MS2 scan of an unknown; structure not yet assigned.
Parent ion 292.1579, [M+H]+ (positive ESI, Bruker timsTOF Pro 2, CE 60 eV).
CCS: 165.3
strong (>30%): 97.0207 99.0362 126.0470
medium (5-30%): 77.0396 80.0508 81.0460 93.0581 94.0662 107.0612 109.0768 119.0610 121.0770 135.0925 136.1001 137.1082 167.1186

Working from [M+H]+: M = 292.1579 - 1.0073 = 291.1506 Da.
Accurate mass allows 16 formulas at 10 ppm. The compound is C14H18FN5O (+3.7 ppm, 8 rings plus double bonds).
Observed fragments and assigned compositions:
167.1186 C9H15N2O+, loss of C5H4FN3
126.0470 C5H5FN3+, loss of C9H14N2O
99.0362 C4H4FN2+, loss of C10H15N3O
97.0207 C4H2FN2+, loss of C10H17N3O
Proposed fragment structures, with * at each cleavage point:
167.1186 *C1CCOC1c1cnn(CC)c1
126.0470 *CNc1ncc(F)cn1
99.0362 *c1ncc(F)cn1
97.0207 *c1ncc(F)cn1
Structure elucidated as CCn1cc(C2OCCC2CNc2ncc(F)cn2)cn1; its formula is C14H18FN5O.
